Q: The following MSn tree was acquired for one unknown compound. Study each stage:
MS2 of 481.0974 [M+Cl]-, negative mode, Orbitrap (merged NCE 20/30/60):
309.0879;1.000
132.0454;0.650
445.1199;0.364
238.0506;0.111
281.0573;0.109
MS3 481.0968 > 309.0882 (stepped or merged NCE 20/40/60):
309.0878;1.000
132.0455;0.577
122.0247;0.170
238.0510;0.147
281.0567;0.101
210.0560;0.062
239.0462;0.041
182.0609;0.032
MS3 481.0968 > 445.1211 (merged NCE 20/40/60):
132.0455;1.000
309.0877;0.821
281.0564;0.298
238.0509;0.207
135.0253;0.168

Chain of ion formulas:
C25H19ClFN2O5- -(C8H6ClFO)-> C17H13N2O4-
C25H19ClFN2O5- -(ClH)-> C25H18FN2O5-
Which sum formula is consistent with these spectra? C25H19FN2O5. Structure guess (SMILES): O=C(Cc1ccc(F)cc1)Nc1c(C(=O)Nc2ccc3c(c2)OCCO3)oc2ccccc12.
